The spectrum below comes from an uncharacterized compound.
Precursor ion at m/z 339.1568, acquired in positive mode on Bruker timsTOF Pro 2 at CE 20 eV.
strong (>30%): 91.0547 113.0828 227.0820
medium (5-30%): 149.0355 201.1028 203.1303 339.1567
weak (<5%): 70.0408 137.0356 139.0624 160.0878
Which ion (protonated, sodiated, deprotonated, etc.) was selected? [M+H]+. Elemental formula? C17H18N6O2. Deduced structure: CN(Cc1nnc[nH]1)C(=O)Nc1ccnc(OCc2ccccc2)c1.
